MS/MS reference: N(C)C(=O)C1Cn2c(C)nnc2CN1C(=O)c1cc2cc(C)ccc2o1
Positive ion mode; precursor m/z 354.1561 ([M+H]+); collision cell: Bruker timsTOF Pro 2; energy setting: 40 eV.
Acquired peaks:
strong (>30%): 159.045
medium (5-30%): 96.056 200.071 103.055 228.067 254.093 295.121 259.108
weak (<5%): 216.066 172.076 323.115
CCS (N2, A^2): 188.1
